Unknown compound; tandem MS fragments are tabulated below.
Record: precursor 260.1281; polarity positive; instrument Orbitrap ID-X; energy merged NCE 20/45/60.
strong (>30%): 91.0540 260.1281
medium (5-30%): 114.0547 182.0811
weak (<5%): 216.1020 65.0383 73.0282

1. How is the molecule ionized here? [M+H]+
2. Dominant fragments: 182.0811 C9H12NO3+, 114.0547 C5H8NO2+, 91.0540 C7H7+
3. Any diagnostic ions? 91.0540 = benzyl/tropylium
4. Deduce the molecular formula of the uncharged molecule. C15H17NO3
5. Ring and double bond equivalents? 8
6. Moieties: lactam; benzene ring
7. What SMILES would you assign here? O=C1N(Cc2ccccc2)CC2(OCCO2)C12CC2
